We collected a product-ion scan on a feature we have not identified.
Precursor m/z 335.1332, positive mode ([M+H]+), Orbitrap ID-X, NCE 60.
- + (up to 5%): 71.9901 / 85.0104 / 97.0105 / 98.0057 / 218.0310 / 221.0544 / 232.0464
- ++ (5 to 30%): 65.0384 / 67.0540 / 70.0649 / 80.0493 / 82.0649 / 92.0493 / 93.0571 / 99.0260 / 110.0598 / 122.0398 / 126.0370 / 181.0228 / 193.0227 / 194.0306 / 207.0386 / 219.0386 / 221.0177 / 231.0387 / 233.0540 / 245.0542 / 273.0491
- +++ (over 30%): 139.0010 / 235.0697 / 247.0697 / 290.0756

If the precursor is [M+H]+, then M = 335.1332 - 1.0073 = 334.1259 Da.
31 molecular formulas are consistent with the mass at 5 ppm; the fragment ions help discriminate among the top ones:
C15H21ClF2N2O2 -0.1 ppm, 77%
C16H19FN4OS -1.3 ppm, 100%
C9H16F2N10S +3.3 ppm, 83%
Assigning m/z 110.0598 as C6H8NO+ works for C16H19FN4OS; the same peak has no subformula in C9H16F2N10S.
Note: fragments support C16H19FN4OS best. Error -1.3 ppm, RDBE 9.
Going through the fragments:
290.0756 C14H13FN3OS+, loss of dimethylamine or ethylamine (C2H7N)
273.0491 C14H10FN2OS+, loss of C2H10N2
247.0697 C13H12FN2S+, loss of C3H8N2O
245.0542 C13H10FN2S+, loss of C3H10N2O
235.0697 C12H12FN2S+, loss of C4H8N2O
219.0386 C11H8FN2S+, loss of C5H12N2O
110.0598 C6H8NO+, loss of C10H12FN3S
Cleavage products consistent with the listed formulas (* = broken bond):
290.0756 *C(=O)N1CCCC(c2nnc(-c3ccccc3F)s2)C1
247.0697 *CCCC(C*)c1nnc(-c2ccccc2F)s1
245.0542 *CCCC(C*)c1nnc(-c2ccccc2F)s1
110.0598 *C(=O)N1CCCC(*)C1
Result: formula C16H19FN4OS, SMILES CCNC(=O)N1CCCC(c2nnc(-c3ccccc3F)s2)C1
Stereochemistry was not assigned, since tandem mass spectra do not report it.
